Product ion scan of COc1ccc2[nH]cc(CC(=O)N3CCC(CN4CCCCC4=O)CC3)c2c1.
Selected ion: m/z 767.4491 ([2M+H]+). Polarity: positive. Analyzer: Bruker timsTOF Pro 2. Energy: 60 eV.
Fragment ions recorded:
tall (over 30%) | 197.165 [C11H21N2O+] 384.229 [C22H30N3O3+]
medium (5 to 30%) | 98.097 [C6H12N+] 160.076 [C10H10NO+] 188.071 [C11H10NO2+]
Collision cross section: 274.4
